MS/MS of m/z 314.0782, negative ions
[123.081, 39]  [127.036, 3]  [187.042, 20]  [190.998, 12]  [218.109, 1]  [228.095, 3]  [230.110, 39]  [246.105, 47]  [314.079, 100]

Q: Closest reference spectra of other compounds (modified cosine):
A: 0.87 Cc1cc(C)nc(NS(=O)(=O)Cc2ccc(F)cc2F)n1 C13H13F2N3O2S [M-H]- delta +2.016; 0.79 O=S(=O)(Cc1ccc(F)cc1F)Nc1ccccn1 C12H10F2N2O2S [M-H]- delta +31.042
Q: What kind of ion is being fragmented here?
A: [M-H]-
Q: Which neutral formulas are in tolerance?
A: C13H15F2N3O2S (+0.5 ppm), C16H9N7O (-4.4 ppm), C14H18ClNO5 (-5.9 ppm); 54 CHNOPSFCl formulas within 10 ppm
Q: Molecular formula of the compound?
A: C13H15F2N3O2S
Q: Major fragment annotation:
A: 190.998 C7H5F2O2S-
Q: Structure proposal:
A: CC(C)c1cc(NS(=O)(=O)Cc2ccc(F)cc2F)[nH]n1
Q: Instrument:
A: Bruker timsTOF Pro 2
Q: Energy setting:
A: 20 eV
Q: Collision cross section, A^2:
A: 166.9
